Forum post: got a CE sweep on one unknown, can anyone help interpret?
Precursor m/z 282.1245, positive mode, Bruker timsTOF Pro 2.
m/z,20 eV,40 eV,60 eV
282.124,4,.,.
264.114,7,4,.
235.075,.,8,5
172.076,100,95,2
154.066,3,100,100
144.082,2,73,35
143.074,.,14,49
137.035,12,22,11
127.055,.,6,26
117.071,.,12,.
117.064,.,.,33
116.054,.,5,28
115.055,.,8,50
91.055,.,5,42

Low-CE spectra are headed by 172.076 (C11H10NO+); high-CE spectra are headed by 154.066 (C11H8N+).
ADDUCT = [M+H]+
FORMULA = C16H15N3O2
SMILES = CCn1c(C(=O)Nc2cnccc2O)cc2ccccc21
NAME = 1-ethyl-N-(4-hydroxypyridin-3-yl)-1H-indole-2-carboxamide
